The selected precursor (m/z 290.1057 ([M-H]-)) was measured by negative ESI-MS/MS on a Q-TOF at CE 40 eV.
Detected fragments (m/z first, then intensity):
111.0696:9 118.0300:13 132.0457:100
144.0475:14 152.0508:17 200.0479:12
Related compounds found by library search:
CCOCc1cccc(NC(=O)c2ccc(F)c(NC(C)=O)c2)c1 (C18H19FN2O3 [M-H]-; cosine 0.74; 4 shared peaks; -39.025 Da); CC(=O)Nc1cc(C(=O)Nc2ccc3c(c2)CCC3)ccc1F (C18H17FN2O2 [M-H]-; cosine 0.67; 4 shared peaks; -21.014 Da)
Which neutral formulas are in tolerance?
C13H14FN5O2 (-0.6 ppm), C10H18ClF4N3 (+1.5 ppm), C8H17F4N5S (-3.8 ppm); 28 CHNOPSFCl formulas within 10 ppm
Proposed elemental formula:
C13H14FN5O2
Which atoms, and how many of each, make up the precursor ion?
C13H13FN5O2-
Key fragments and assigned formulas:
132.0457 C8H6NO-, 118.0300 C7H4NO-
What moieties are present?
amide, benzene ring, aryl fluoride
Predicted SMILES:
CC(=O)Nc1cc(C(=O)Nc2nc(C)nn2C)ccc1F
